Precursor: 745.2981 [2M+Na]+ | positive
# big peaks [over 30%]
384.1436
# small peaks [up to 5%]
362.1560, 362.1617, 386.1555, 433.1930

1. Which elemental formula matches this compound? C20H19N5O2
2. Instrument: Bruker timsTOF Pro 2
3. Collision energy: 20 eV
4. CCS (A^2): 267.1
